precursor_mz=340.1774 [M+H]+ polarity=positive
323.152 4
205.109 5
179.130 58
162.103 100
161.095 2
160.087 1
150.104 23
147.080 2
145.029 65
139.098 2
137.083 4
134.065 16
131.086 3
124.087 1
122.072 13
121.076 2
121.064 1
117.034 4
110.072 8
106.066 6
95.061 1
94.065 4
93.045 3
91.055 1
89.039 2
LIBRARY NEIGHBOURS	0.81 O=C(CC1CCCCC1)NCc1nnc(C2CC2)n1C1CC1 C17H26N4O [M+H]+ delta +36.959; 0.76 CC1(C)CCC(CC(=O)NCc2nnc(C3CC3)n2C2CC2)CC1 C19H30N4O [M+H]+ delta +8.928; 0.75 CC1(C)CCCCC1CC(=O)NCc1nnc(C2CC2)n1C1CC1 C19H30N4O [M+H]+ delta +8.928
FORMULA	C18H21N5O2
FRAGMENTS	179.130 C9H15N4+; 162.103 C9H12N3+; 145.029 C9H5O2+
SMILES	NC(=O)c1ccc(CC(=O)NCc2nnc(C3CC3)n2C2CC2)cc1
NAME	4-({[(4,5-dicyclopropyl-4H-1,2,4-triazol-3-yl)methyl]carbamoyl}methyl)benzamide
INSTRUMENT	Bruker timsTOF Pro 2
COLLISION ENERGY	40 eV
CCS	171.4
